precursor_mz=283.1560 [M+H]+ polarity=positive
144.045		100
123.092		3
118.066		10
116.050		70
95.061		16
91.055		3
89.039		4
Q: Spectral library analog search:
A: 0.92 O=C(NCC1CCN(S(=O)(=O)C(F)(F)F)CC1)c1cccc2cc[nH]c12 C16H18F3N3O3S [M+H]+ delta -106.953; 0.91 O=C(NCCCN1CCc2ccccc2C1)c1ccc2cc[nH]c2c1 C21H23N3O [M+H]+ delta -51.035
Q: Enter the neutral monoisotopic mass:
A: 282.1481
Q: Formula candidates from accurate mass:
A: C16H18N4O (+2.3 ppm), C12H26O5S (-4.9 ppm), C10H20F2N4O3 (-5.8 ppm); 19 CHNOPSFCl formulas within 10 ppm
Q: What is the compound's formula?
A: C16H18N4O
Q: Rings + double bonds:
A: 10
Q: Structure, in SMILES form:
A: c1cc2ccc(C(=O)NCCCc3cnn(C)c3)cc2[nH]1
Q: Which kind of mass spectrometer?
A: Bruker timsTOF Pro 2
Q: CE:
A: 40 eV
Q: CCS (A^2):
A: 170.2
